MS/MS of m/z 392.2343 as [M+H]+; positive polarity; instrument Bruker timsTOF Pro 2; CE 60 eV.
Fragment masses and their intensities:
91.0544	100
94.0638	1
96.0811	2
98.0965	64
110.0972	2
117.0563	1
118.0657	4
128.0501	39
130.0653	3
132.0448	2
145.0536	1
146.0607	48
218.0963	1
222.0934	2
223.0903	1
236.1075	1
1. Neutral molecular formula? C24H29N3O2
2. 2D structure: c12ccccc1C(CC(=O)N1CCC(CN(C)Cc3ccccc3)CC1)C(=O)N2
3. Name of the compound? 3-[2-(4-{[benzyl(methyl)amino]methyl}piperidin-1-yl)-2-oxoethyl]-2,3-dihydro-1H-indol-2-one
